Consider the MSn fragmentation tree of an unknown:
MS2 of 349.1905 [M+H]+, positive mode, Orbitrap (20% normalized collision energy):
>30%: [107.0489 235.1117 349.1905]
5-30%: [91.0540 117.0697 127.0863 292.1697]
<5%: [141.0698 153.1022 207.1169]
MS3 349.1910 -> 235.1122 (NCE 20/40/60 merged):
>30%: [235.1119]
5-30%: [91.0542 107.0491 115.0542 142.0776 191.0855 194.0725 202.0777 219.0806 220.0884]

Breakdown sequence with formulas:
C22H25N2O2+ -(C5H10N2O)-> C17H15O+
{"formula": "C22H24N2O2", "smiles": "CN(CCC=C1c2ccccc2COc2ccccc21)C1CCNC1=O"}
